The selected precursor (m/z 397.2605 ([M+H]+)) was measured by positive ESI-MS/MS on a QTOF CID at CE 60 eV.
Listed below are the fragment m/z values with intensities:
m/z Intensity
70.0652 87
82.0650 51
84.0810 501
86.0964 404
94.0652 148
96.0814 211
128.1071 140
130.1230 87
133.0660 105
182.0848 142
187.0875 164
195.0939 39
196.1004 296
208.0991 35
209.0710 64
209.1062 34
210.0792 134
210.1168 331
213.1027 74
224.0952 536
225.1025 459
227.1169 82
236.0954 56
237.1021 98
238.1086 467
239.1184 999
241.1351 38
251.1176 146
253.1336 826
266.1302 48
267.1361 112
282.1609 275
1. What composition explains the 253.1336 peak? C16H17N2O+
2. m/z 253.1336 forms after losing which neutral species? C7H16N2O
3. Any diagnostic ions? 84.0810 = tetrahydropyridinium (piperidine type)
4. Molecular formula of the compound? C23H32N4O2
5. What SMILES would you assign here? COc1ccc(-c2ccnc(C3CCN(CC(O)CN(C)C4CC4)CC3)n2)cc1
